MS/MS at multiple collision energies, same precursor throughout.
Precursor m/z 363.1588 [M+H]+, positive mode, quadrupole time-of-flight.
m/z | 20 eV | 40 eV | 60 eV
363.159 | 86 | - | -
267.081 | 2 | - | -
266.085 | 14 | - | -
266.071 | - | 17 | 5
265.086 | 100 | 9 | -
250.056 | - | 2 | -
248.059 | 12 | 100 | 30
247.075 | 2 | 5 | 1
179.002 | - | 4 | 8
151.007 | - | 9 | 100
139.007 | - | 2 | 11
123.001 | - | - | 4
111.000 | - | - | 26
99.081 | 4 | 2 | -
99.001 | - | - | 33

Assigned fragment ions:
265.086 C12H14ClN4O+, 248.059 C12H11ClN3O+, 111.000 C6H4Cl+
Which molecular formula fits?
C18H23ClN4O2
Molecular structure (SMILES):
CCC1(NC(=O)c2nc(C(C)C)n(-c3ccccc3Cl)n2)CCOC1
